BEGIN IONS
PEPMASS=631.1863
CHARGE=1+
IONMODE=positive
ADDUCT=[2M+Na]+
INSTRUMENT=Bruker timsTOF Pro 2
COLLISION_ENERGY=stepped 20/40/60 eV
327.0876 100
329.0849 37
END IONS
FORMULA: C16H17ClN2O2
